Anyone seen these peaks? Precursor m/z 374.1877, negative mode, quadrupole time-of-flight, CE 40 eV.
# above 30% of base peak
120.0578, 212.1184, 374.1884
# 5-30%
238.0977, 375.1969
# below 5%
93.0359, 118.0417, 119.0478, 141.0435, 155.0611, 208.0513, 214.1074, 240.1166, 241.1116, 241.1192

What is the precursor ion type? [M-H]-. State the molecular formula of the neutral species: C23H25N3O2. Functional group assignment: amide; methoxy; benzene ring; pyrazole. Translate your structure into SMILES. COc1ccc(C(C)C(=O)Nc2c(C)c(C3CC3)nn2-c2ccccc2)cc1.
